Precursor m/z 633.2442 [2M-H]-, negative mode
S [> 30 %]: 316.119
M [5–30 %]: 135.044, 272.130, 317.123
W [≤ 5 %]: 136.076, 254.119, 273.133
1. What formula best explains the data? C17H19NO5
2. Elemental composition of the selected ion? C34H37N2O10-
3. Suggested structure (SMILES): CCc1oc(C(=O)Nc2cc(COC)cc(C(=O)O)c2)cc1C
4. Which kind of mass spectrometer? Bruker timsTOF Pro 2
5. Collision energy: 40 eV
6. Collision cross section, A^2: 262.3
